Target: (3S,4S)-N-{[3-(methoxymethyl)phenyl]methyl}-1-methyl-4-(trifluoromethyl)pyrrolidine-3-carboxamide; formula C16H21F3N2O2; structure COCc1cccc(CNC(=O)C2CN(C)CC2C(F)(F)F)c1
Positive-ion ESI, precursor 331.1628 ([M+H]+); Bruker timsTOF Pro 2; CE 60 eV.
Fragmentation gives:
105.0703 100
79.0548 36
77.0391 36
103.0547 33
152.0687 22
112.0564 11
109.0264 9
130.0468 8
89.0204 8
150.0530 7
137.0214 6
82.0657 6
CCS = 170.3
